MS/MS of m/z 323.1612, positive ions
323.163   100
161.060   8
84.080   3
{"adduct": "[M+H]+", "formula": "C17H18N6O", "smiles": "c1cc2n(c(=O)c1)CC1CC2CN(c2nccn3c(C)nnc23)C1", "instrument": "Orbitrap ID-X", "collision_energy": "NCE 20%"}
